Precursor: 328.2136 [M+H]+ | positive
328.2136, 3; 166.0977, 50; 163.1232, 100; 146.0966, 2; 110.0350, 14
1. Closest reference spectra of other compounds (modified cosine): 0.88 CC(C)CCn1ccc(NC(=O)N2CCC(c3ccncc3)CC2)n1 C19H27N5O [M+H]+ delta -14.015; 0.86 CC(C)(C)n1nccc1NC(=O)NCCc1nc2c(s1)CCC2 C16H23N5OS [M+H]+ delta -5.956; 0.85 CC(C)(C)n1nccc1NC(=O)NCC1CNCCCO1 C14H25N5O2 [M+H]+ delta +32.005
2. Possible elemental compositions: C18H25N5O (+1.3 ppm), C14H30FNO6 (+1.9 ppm), C15H26FN5O2 (-2.2 ppm), C18H33NS2 (+2.7 ppm); 8 CHNOPSFCl formulas within 5 ppm
3. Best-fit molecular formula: C18H25N5O
4. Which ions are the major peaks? 166.0977 C8H12N3O+; 163.1232 C10H15N2+; 110.0350 C4H4N3O+
5. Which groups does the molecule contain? aniline nitrogen, urea, benzene ring, pyrazole
6. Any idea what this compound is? N-(1-tert-butyl-1H-pyrazol-4-yl)-1-methyl-2,3,4,5-tetrahydro-1H-1,4-benzodiazepine-4-carboxamide
7. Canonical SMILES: N(C(=O)N1CCN(C)c2ccccc2C1)c1cnn(C(C)(C)C)c1
8. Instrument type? Orbitrap ID-X
9. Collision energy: NCE 15%
